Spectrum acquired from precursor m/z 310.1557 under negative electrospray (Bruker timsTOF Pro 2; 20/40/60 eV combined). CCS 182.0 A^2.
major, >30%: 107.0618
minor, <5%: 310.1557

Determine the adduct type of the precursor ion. [M-H-H2O]-
Theoretical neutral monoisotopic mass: 329.1739
Formula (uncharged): C18H23N3O3
Precursor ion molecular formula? C18H20N3O2-
Can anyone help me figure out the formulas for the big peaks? 107.0618 C6H7N2-
Molecular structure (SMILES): O1CCC(NC(=O)C(OC)c2ccccc2)C1c1nccn1CC
Putative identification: N-[(2S,3S)-2-(1-ethyl-1H-imidazol-2-yl)oxolan-3-yl]-2-methoxy-2-phenylacetamide
